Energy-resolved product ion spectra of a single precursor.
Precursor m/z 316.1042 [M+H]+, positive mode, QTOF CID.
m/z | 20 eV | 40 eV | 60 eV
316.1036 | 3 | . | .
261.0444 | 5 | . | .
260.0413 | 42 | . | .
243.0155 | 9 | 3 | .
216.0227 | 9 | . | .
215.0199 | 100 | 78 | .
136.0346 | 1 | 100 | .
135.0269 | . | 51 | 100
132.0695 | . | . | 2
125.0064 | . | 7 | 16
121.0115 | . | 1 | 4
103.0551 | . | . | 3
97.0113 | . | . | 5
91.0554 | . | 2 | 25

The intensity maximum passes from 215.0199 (C9H11O2S2+) at low energy to 135.0269 (C8H7S+) at high energy.
{"fragments": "260.0413 C10H14NO3S2+, 215.0199 C9H11O2S2+, 136.0346 C8H8S+, 135.0269 C8H7S+, 125.0064 C6H5OS+", "formula": "C14H21NO3S2", "smiles": "CC(Sc1ccc(S(C)(=O)=O)cc1)C(=O)NC(C)(C)C"}
